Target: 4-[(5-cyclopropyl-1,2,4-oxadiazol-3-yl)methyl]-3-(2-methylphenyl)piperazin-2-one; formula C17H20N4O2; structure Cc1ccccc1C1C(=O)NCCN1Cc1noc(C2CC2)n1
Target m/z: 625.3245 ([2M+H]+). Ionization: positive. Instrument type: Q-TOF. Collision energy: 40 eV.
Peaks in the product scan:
MAJOR [30-100%]: [203.1192	175.1247	285.1726]
MODERATE [5-30%]: [221.1031	285.1598	245.1394]
Collision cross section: 252.2
